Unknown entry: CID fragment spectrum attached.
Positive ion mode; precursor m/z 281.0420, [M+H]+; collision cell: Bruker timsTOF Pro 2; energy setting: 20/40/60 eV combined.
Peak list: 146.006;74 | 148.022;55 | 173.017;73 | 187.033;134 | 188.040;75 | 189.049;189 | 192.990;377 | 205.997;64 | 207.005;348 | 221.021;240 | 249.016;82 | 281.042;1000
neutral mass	280.0340
precursor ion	C12H13N2O2S2+
fragments	221.021 C10H9N2S2+, 207.005 C9H7N2S2+, 192.990 C8H5N2S2+
formula	C12H12N2O2S2
rdbe	8
smiles	COC(=O)CSc1ncnc2sc3c(c12)CCC3
name	methyl 2-{7-thia-9,11-diazatricyclo[6.4.0.0,2,6]dodeca-1(12),2(6),8,10-tetraen-12-ylsulfanyl}acetate
